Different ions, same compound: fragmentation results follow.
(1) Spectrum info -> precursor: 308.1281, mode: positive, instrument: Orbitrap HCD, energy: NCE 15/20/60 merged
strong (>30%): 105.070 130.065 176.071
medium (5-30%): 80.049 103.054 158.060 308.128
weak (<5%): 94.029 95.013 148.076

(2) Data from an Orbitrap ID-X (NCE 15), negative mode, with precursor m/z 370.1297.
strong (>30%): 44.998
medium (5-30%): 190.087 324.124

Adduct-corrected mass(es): 325.1314 from 308.1281 as [M+H-H2O]+, 325.1315 from 370.1297 as [M+HCOO]-.
Determine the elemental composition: C19H19NO4. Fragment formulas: from the [M+HCOO]- precursor, 324.124 C19H18NO4-; 190.087 C11H12NO2-. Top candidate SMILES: Cc1cccc(CC(=O)NCC(O)c2ccc(-c3ccco3)o2)c1.
